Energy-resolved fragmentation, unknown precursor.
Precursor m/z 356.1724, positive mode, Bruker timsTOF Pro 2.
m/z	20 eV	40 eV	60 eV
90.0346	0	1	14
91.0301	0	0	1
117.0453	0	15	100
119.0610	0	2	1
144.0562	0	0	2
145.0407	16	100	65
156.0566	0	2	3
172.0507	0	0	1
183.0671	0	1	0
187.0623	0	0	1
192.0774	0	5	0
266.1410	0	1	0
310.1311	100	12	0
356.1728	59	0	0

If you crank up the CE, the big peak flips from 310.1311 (C16H16N5O2+) to 117.0453 (C7H5N2+).
ADDUCT: [M+H]+
FRAGMENTS: 310.1311 C16H16N5O2+; 145.0407 C8H5N2O+; 117.0453 C7H5N2+
FORMULA: C18H21N5O3
SMILES: CCCCc1nc(NC(=O)c2ccc3nccn3c2)c(C(=O)OCC)[nH]1
